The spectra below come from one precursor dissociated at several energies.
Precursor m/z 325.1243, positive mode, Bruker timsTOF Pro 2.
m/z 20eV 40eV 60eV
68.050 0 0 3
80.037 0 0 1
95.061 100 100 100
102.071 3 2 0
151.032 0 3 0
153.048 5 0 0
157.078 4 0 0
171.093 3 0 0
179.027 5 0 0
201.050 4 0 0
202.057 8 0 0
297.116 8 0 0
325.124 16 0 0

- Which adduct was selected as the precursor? [M+H]+
- Identify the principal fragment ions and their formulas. 95.061 C5H7N2+
- Top-ranked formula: C13H17FN6OS
- SMILES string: Cn1nccc1CN1CC(F)CC1CNC(=O)c1cnns1
